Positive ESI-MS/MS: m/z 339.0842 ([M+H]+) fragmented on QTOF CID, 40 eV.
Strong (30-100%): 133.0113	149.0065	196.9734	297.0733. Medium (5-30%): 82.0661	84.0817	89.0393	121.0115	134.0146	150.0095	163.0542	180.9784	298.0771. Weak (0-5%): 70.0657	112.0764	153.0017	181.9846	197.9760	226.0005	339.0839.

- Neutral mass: 338.0759
- Which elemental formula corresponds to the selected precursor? C15H19N2O3S2+
- Fragment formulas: 297.0733 C13H17N2O2S2+; 196.9734 C8H5O2S2+; 180.9784 C8H5OS2+; 133.0113 C8H5S+; 84.0817 C5H10N+
- m/z 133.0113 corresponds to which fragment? C8H5S+
- Neutral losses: C2H2O (ketene) to 297.0733
- Which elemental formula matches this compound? C15H18N2O3S2
- IHD? 8
- What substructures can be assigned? amide, sulfonamide, benzene ring, pyrrolidine, thiophene
- What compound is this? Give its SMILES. CC(=O)N1CCC(CNS(=O)(=O)c2csc3ccccc23)C1
